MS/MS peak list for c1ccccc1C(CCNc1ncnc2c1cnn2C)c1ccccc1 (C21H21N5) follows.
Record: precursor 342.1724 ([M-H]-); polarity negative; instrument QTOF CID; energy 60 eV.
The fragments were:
productMz=148.0631; rel=100; ann=C6H6N5-
productMz=121.0518; rel=59; ann=C5H5N4-
productMz=90.0090; rel=17
productMz=133.0370; rel=16
productMz=132.0320; rel=15; ann=C5H2N5-
productMz=133.0534; rel=10; ann=C6H5N4-
productMz=106.0277; rel=9
productMz=79.0300; rel=9
Collision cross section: 191.1
